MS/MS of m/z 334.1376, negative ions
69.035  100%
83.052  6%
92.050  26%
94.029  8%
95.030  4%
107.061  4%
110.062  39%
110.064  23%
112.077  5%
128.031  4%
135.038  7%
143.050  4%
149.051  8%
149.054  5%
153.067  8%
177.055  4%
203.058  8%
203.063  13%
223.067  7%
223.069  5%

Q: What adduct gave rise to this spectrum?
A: [M-H]-
Q: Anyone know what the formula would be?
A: C17H19F2N3O2
Q: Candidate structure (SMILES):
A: Cc1noc(C)c1CC(=O)NC1CCN(c2ccc(F)cc2F)C1
Q: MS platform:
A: Bruker timsTOF Pro 2
Q: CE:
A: 40 eV
Q: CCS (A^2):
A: 180.4
